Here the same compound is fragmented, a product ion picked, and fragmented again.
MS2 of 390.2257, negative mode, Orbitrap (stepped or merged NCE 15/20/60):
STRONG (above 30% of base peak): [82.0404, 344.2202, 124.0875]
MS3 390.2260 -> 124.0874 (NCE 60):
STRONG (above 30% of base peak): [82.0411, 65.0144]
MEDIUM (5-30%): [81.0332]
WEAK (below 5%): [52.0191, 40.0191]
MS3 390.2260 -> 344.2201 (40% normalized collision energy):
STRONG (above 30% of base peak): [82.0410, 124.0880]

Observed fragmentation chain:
C18H28N7O3- -(C12H18N4O3)-> C6H10N3-
C18H28N7O3- -(CH2O2)-> C17H26N7O-
1. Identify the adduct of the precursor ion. [M+HCOO]-
2. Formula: C17H27N7O
3. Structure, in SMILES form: CCCn1nccc1NC(=O)NC1CCCN(c2cc(C)nn2C)C1
